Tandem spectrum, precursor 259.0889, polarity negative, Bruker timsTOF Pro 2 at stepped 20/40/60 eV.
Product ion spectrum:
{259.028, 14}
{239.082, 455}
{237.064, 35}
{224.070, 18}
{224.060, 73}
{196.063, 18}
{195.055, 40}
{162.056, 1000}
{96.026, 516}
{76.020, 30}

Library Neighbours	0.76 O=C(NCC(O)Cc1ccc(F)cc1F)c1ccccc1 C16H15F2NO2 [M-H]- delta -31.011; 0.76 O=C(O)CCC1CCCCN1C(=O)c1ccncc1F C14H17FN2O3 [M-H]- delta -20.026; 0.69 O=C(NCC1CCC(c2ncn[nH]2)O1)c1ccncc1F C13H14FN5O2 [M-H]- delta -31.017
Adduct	[M-H]-
Formula	C14H13FN2O2
Fragments	239.082 C14H11N2O2-, 224.060 C13H8N2O2-, 195.055 C12H7N2O-, 162.056 C9H8NO2-, 96.026 C5H3FN-
Neutral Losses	FH (hydrogen fluoride) to 239.082
Smiles	Cc1ccc(NC(=O)c2ccncc2F)c(C)c1O
